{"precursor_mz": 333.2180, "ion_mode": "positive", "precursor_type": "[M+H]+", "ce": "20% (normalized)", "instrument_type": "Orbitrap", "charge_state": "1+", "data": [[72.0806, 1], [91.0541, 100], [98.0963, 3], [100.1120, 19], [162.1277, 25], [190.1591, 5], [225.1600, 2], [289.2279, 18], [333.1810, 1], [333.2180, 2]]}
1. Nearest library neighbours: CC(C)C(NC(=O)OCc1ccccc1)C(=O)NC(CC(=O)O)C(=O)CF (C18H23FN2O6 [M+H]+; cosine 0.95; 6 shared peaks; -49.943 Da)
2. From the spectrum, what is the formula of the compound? C19H28N2O3
3. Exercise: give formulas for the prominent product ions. 289.2279 C18H29N2O+, 162.1277 C11H16N+, 100.1120 C6H14N+, 91.0541 C7H7+
4. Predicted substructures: amide; carbamate; benzene ring
5. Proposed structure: CC(C)C(NC(=O)OCc1ccccc1)C(=O)NC1CCCCC1
